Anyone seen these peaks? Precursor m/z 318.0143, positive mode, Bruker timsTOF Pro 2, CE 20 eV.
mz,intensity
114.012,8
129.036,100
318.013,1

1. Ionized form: [M+H]+
2. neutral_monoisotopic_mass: 317.0059
3. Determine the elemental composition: C11H12ClN3O2S2
4. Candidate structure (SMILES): CSc1c[nH]nc1NS(=O)(=O)c1cc(C)ccc1Cl
